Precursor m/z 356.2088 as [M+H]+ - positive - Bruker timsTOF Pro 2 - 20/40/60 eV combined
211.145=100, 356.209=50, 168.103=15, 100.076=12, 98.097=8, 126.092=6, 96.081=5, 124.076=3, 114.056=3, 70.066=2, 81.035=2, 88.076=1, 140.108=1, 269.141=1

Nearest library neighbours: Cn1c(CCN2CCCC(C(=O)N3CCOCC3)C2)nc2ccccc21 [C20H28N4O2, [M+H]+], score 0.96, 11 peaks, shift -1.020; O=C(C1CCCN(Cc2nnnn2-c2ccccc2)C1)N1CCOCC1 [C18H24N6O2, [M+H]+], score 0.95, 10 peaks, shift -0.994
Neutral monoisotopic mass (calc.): 355.2008
Which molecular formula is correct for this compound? C19H25N5O2
Annotate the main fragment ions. 211.145 C11H19N2O2+, 168.103 C9H14NO2+, 126.092 C7H12NO+, 100.076 C5H10NO+, 98.097 C6H12N+
Going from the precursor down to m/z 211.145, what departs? C8H7N3
Identify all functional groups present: amide, tertiary amine, benzene ring, piperidine, morpholine
Can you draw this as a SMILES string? O=C(C1CCCN(Cc2ncnn2-c2ccccc2)C1)N1CCOCC1
